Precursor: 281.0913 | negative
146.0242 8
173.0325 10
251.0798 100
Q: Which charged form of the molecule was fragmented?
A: [M-H]-
Q: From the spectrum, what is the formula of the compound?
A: C14H13F3N2O
Q: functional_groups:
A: alcohol; benzene ring; pyridine; trifluoromethyl
Q: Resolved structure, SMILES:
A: FC(F)(F)c1ccc(NC(CO)c2ccccc2)nc1
Q: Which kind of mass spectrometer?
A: Bruker timsTOF Pro 2
Q: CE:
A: 20 eV
Q: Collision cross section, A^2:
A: 173.0
